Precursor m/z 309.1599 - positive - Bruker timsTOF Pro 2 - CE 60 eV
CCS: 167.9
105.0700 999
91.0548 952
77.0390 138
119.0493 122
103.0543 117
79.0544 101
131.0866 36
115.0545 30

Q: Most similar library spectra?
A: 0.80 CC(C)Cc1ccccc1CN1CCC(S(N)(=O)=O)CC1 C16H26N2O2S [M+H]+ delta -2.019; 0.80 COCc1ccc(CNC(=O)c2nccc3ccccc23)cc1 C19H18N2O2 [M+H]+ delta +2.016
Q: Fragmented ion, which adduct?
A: [M+H]+
Q: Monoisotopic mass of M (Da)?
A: 308.1525
Q: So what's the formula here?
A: C19H20N2O2
Q: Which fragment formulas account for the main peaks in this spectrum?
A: 131.0866 C10H11+, 119.0493 C8H7O+, 105.0700 C8H9+, 103.0543 C8H7+, 91.0548 C7H7+, 79.0544 C6H7+, 77.0390 C6H5+
Q: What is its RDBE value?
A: 11
Q: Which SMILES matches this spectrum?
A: O=C(NC1COc2ccccc21)N1CCCc2ccccc2C1
